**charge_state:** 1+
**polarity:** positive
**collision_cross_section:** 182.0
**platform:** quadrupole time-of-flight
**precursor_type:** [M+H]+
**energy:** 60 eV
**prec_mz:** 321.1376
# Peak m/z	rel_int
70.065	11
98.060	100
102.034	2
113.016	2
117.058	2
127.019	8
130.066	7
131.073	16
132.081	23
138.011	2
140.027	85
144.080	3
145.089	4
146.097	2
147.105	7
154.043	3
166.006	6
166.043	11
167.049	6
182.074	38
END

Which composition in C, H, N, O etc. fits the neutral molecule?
C17H21ClN2O2
Which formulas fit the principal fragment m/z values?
182.074 C10H13ClN+; 140.027 C7H7ClN+; 98.060 C5H8NO+
Proposed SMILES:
CC1(C)CN(C(=O)CC2CCCC(=O)N2)c2cccc(Cl)c21
